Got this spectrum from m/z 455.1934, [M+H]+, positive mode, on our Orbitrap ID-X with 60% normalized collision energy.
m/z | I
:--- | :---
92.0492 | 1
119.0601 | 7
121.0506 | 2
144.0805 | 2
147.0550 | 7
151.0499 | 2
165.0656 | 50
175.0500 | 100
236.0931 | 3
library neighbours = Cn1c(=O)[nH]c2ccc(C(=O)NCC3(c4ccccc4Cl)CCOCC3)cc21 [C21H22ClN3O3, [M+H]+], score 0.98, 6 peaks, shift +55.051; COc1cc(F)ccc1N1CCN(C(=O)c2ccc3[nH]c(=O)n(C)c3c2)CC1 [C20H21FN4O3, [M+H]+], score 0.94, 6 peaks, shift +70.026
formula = C24H22N8O2
smiles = Cn1c(=O)[nH]c2ccc(C(=O)NCCC3CN(c4ncnc5[nH]ncc45)c4ccccc43)cc21
